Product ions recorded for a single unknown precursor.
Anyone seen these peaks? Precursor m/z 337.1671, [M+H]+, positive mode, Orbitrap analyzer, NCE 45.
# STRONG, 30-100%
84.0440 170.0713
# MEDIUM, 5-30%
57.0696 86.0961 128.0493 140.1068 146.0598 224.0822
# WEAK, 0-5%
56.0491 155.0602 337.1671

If [M+H]+ is correct, the neutral compound is 337.1671 - 1.0073 = 336.1598 Da.
Exam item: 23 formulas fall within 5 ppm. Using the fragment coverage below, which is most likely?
C16H21FN4O3 +0.2 ppm, 100%
C9H21FN10OS -1.9 ppm, 87%
C10H22FN8O2P +3.2 ppm, 86%
C19H20N4O2 +3.6 ppm, 100%
C9H18F2N10O2 +4.8 ppm, 90%
Equal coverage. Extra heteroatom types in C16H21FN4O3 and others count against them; C19H20N4O2 stands (+3.6 ppm, RDBE 12).
Working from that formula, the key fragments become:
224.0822 C13H10N3O+, loss of C6H11NO
170.0713 C10H8N3+, loss of C9H13NO2
140.1068 C8H14NO+, loss of C11H7N3O
128.0493 C9H6N+, loss of C10H15N3O2
86.0961 C5H12N+, loss of C14H9N3O2
84.0440 C4H6NO+, loss of C15H15N3O
57.0696 C4H9+, loss of C15H12N4O2; butyl cation
Pieces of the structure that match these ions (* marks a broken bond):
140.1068 *C1CC(=O)N(CC(C)C)C1
128.0493 *c1nccc2ccccc12
86.0961 *CN(*)CC(C)C
84.0440 *C1CC(=O)N(*)C1
Hence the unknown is C(C)(C)CN1CC(c2nc(-c3nccc4ccccc34)no2)CC1=O, corresponding to C19H20N4O2.
